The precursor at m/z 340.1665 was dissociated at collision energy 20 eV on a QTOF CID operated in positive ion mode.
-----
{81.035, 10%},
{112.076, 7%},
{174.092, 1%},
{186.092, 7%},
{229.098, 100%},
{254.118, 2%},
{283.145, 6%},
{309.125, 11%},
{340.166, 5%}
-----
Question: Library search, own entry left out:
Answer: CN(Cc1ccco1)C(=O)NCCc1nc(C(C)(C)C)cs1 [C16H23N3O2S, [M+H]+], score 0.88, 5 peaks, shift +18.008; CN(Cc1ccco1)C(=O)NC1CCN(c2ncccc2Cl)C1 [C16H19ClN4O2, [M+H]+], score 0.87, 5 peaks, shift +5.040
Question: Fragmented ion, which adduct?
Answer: [M+H]+
Question: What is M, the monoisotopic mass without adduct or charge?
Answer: 339.1583
Question: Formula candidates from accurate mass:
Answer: C9H22FN9O2S (-2.6 ppm), C19H21N3O3 (+2.7 ppm), C9H19F6N7 (-4.1 ppm), C16H25N3O3S (-7.2 ppm); 45 CHNOPSFCl formulas within 10 ppm
Question: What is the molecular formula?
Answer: C19H21N3O3
Question: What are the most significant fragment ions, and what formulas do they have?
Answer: 309.125 C18H17N2O3+, 229.098 C13H13N2O2+, 81.035 C5H5O+
Question: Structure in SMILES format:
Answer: N(C)(Cc1ccco1)C(=O)NCCc1coc(-c2ccc(C)cc2)n1
